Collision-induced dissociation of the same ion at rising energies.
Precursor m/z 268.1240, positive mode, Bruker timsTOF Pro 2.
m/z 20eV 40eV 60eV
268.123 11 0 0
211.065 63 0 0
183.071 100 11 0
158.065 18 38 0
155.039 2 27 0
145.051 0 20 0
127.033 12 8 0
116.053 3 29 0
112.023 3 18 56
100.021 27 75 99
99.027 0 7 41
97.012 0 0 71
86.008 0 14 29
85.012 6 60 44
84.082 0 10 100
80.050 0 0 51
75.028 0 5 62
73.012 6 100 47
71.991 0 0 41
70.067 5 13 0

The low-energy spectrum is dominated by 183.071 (C7H11N4S+), the high-energy spectrum by 84.082 (C5H10N+).
Adduct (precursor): [M+H]+
For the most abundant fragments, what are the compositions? 211.065 C8H11N4OS+, 183.071 C7H11N4S+, 158.065 C7H12NOS+, 155.039 C5H7N4S+, 116.053 C5H10NS+, 112.023 C5H6NS+, 100.021 C4H6NS+, 85.012 C4H5S+
From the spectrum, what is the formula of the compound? C11H17N5OS
Structure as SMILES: O=C(NC1CC1)C(C)SCc1nnnn1C1CC1
